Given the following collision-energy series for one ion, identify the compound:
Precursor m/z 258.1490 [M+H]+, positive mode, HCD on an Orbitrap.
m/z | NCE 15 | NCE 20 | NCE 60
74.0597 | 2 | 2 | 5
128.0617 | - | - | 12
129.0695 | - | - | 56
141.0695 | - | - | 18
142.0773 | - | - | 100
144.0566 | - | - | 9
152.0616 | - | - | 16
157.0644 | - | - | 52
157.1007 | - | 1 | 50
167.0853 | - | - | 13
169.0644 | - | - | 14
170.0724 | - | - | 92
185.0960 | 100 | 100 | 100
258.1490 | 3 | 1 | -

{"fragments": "185.0960 C13H13O+, 170.0724 C12H10O+, 169.0644 C12H9O+, 167.0853 C13H11+, 157.1007 C12H13+, 157.0644 C11H9O+, 152.0616 C12H8+, 142.0773 C11H10+", "formula": "C16H19NO2", "smiles": "CCC(=O)NCC=C1CCc2ccc3c(c21)CCO3"}
